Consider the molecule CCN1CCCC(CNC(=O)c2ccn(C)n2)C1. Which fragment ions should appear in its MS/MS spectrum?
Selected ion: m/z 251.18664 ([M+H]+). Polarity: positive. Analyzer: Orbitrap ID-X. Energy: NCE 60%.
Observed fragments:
peak_mz	height [%]	label
55.05419	5	C4H7+
58.06489	13	C3H8N+
72.08044	49	C4H10N+
83.06004	4	C4H7N2+
84.08042	8	C5H10N+
98.09611	8	C6H12N+
109.03928	100	C5H5N2O+
111.05499	10	C5H7N2O+
112.11166	7	C7H14N+
124.11171	11	C8H14N+
126.12743	13	C8H16N+
